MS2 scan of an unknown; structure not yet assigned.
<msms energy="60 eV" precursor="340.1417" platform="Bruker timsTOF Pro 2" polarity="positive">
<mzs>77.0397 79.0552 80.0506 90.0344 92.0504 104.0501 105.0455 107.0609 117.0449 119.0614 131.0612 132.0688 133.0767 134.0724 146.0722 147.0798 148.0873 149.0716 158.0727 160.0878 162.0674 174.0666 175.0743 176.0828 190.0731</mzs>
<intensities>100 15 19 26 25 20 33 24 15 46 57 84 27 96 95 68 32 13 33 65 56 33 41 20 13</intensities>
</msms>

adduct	[M+H]+
formula	C17H17N5O3
smiles	c1(C)nnnn1-c1cc(NC(=O)COc2ccccc2)ccc1OC
